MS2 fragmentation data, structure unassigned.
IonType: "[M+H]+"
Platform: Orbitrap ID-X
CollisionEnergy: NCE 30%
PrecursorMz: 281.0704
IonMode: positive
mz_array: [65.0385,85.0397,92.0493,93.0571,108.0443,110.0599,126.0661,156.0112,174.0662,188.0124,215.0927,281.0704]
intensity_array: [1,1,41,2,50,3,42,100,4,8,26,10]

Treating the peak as [M+H]+ leaves a neutral of 281.0704 - 1.0073 = 280.0631 Da.
At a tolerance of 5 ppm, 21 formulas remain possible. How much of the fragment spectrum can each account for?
C11H12N4O3S +0.4 ppm, 100%
C9H6F2N8O -0.5 ppm, 91%
C8H13FN4O4S -3.7 ppm, 89%
Of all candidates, C11H12N4O3S explains the product ions best (+0.4 ppm, RDBE 8).
Fragment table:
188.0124 C5H6N3O3S+, loss of C6H7N
156.0112 C6H6NO2S+, loss of C5H7N3O
126.0661 C5H8N3O+, loss of C6H5NO2S
92.0493 C6H6N+, loss of C5H7N3O3S
Proposed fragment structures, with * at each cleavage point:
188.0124 *S(=O)(=O)Nc1cc(OC)ncn1
156.0112 *S(=O)(=O)c1ccc(N)cc1
126.0661 *Nc1cc(OC)ncn1
92.0493 *c1ccc(N)cc1
Matched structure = sulfamonomethoxine, C11H12N4O3S, COc1cc(NS(=O)(=O)c2ccc(N)cc2)ncn1
